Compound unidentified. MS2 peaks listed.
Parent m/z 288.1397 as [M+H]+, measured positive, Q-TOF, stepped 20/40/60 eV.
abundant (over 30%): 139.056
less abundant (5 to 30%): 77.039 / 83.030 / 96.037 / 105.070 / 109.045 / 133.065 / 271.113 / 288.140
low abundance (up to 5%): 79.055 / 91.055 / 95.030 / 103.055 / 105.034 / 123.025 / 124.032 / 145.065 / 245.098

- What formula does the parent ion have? C17H19FNO2+
- Suggest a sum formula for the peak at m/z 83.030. C5H4F+
- From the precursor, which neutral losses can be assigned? H3N (ammonia) to 271.113
- Write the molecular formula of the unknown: C17H18FNO2
- Proposed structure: COc1cccc(CNC2COc3ccccc3C2)c1F
